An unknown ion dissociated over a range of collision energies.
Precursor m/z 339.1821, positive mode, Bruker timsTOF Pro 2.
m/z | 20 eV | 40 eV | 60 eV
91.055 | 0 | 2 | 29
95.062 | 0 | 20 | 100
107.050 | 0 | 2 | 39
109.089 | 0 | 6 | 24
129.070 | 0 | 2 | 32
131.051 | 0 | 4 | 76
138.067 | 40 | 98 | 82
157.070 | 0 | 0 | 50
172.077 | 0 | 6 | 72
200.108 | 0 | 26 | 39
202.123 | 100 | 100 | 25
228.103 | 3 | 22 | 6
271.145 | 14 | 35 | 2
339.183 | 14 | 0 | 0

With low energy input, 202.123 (C13H16NO+) is the prominent product ion; with high energy input, 95.062 (C5H7N2+) is.
How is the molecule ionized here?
[M+H]+
What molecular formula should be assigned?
C19H22N4O2
Structure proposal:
C(CNC(=O)N1CCCC2(C=Cc3ccccc3O2)C1)n1cccn1
